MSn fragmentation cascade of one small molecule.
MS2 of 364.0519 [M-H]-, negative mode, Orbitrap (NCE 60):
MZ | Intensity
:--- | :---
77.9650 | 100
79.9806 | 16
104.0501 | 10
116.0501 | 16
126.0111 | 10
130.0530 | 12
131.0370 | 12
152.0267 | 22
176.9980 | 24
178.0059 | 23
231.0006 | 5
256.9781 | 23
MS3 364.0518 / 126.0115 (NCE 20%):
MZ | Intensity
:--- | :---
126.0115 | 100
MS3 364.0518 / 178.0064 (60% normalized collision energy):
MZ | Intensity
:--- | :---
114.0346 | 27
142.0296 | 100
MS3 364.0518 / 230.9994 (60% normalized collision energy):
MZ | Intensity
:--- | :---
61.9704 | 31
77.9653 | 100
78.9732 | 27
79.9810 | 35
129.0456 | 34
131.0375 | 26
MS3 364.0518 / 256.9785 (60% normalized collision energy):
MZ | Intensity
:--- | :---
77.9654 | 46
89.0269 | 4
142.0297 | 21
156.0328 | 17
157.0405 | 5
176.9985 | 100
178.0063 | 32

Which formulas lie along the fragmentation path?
C16H15ClN3O3S-, minus C10H10N2O3S gives C6H5ClN-
C16H15ClN3O3S-, minus C7H10N2O2S gives C9H5ClNO-
C16H15ClN3O3S-, minus C8H7NO gives C8H8ClN2O2S-
C16H15ClN3O3S-, minus C7H9N gives C9H6ClN2O3S-
FORMULA: C16H16ClN3O3S
CLASS: Diazanaphthalenes / Benzodiazines
SMILES: Cc1ccccc1N1C(=O)c2cc(S(N)(=O)=O)c(Cl)cc2NC1C
NAME: BIDD:GT0410
